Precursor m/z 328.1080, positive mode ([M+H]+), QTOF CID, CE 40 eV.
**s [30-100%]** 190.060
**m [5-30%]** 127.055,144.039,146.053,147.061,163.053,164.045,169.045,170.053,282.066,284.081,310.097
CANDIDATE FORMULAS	C15H14ClN7 (+2.5 ppm), C14H19Cl2N5 (-3.1 ppm), C15H13F4N3O (+3.8 ppm), C9H16ClF2N7O2 (-4.5 ppm); 59 CHNOPSFCl formulas within 10 ppm
FORMULA	C15H13F4N3O
SMILES	Fc1ccc(C2CN(c3nccc(C(F)(F)F)n3)CCO2)cc1
